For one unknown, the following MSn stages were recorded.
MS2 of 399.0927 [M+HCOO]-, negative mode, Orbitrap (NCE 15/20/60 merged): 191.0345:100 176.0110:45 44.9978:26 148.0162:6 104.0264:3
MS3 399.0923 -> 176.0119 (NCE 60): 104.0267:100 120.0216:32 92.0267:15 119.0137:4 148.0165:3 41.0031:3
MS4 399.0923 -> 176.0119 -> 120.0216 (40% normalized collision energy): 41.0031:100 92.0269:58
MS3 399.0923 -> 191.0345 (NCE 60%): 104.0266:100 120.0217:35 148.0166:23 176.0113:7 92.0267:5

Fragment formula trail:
C17H19O11- -(C8H15O7)-> C9H4O4- -(C2O2)-> C7H4O2-
C17H19O11- -(C7H12O7)-> C10H7O4-
{"formula": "C16H18O9", "smiles": "COc1cc2oc(=O)ccc2cc1OC1OC(CO)C(O)C(O)C1O", "name": "Magnolioside", "reported_from": "Artemisia santolinifolia, Artemisia gmelinii and 2 more"}
